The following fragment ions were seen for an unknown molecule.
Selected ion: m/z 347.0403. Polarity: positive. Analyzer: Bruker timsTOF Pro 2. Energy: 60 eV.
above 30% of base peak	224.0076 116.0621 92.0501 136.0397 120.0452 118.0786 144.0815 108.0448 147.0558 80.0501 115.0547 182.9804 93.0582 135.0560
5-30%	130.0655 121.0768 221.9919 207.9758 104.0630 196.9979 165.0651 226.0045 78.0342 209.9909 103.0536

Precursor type [M+H]+; M(neutral) = 347.0403 - 1.0073 = 346.0330 Da.
The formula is C16H15BrN2O2 (+3.9 ppm, RDBE 10).
Fragment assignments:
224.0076 C10H11BrN+, loss of C6H5NO2
147.0558 C8H7N2O+, loss of C8H9BrO
144.0815 C10H10N+, loss of C6H6BrNO2
136.0397 C7H6NO2+, loss of C9H10BrN
120.0452 C7H6NO+, loss of C9H10BrNO
118.0786 C9H10+, loss of C7H6BrN2O2
116.0621 C9H8+, loss of C7H8BrN2O2
108.0448 C6H6NO+, loss of C10H10BrNO
92.0501 C6H6N+, loss of C10H10BrNO2
Observed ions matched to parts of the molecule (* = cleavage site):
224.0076 *CN1CCc2cc(Br)ccc2C1
144.0815 *CN1CCc2cc(*)ccc2C1
136.0397 *Cc1ncccc1C(=O)O
120.0452 *Cc1ncccc1C(*)=O
In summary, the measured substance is O=C(O)c1cccnc1CN1CCc2cc(Br)ccc2C1, of composition C16H15BrN2O2.
